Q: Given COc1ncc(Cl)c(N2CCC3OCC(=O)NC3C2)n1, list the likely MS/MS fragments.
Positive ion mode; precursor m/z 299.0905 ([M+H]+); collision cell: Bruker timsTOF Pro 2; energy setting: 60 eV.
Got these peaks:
S (over 30%) | 143.001 [C5H4ClN2O+]
M (5 to 30%) | 172.028 [C6H7ClN3O+]; 184.028 [C7H7ClN3O+]; 82.066 [C5H8N+]; 115.006 [C4H4ClN2+]; 196.027 [C8H7ClN3O+]; 128.985 [C4H2ClN2O+]; 80.050 [C5H6N+]; 160.028 [C5H7ClN3O+]; 129.021; 87.995; 170.010 [C6H5ClN3O+]; 67.042 [C4H5N+]; 81.044 [C4H5N2+]
CCS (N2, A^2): 160.2
